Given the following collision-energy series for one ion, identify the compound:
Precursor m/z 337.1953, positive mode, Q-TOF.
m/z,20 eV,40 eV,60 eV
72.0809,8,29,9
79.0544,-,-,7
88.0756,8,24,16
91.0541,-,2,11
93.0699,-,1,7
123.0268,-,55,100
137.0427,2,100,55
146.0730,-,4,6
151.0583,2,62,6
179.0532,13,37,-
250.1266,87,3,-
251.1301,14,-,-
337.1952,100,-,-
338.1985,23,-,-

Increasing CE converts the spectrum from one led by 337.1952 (C18H29N2O2S+) to one led by 123.0268 (C7H7S+).
Question: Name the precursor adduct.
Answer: [M+H]+
Question: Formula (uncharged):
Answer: C18H28N2O2S
Question: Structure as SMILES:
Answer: Cc1ccc(SCCC(=O)NCC(C)(C)N2CCOCC2)cc1
